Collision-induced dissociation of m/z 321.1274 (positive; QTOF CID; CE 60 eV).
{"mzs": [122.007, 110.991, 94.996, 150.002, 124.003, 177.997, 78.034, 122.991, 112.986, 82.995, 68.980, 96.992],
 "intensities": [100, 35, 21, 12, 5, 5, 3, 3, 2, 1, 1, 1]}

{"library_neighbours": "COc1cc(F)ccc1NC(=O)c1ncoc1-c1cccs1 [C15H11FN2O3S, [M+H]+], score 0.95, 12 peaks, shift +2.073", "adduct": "[M+H]+", "neutral_mass": "320.1195", "formula": "C16H20N2O3S", "smiles": "CCCOC1CCCN(C(=O)c2ncoc2-c2cccs2)C1", "name": "3-propoxy-1-[5-(thiophen-2-yl)-1,3-oxazole-4-carbonyl]piperidine"}
